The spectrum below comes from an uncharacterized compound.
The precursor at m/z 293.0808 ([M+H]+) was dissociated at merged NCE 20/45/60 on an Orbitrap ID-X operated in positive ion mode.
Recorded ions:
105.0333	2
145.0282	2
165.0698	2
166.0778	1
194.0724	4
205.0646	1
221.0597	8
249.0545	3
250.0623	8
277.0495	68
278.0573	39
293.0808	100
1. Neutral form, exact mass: 292.0736
2. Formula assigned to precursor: C18H13O4+
3. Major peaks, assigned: 278.0573 C17H10O4+, 277.0495 C17H9O4+, 250.0623 C16H10O3+
4. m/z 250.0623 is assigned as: C16H10O3+
5. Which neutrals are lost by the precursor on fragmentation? CH3 (a methyl radical) to 278.0573
6. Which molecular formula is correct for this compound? C18H12O4
7. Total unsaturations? 13
8. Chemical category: Flavonoids
9. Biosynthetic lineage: Shikimates and Phenylpropanoids / Flavonoids
10. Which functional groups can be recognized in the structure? methoxy, benzene ring, furan
11. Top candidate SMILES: COc1c(-c2ccccc2)oc2c(ccc3occc32)c1=O
12. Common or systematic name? Karanjin
